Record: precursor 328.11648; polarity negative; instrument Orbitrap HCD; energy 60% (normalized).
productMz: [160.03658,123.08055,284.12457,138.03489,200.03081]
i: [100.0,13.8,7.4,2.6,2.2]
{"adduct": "[M-H]-", "neutral_mass": "329.1239", "formula": "C16H18F3NO3", "smiles": "O=C(O)CC1(CC(=O)Nc2ccc(C(F)(F)F)cc2)CCCC1"}
